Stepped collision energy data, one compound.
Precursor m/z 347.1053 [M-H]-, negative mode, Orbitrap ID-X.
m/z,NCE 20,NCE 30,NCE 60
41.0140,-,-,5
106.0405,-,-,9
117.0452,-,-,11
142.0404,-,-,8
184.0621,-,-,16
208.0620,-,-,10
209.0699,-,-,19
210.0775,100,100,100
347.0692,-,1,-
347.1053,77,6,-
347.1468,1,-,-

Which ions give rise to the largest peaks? 209.0699 C11H7N5-. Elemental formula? C18H13FN6O. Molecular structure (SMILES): Fc1ccc(NC(=O)c2cnc3nc(-c4cccnc4)nn3c2C)cc1.
